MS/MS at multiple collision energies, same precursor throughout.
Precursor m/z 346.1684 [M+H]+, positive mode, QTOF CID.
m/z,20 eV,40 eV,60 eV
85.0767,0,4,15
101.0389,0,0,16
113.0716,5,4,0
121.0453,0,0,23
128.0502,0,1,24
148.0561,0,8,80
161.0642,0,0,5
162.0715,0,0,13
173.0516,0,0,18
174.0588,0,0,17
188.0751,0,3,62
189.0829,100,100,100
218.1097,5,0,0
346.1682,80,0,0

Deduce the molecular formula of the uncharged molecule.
C17H20FN5O2
Structure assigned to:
N-[(4-fluorophenyl)(1-methyl-1H-imidazol-2-yl)methyl]-2-(3-oxopiperazin-1-yl)acetamide
Output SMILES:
Cn1ccnc1C(NC(=O)CN1CCNC(=O)C1)c1ccc(F)cc1
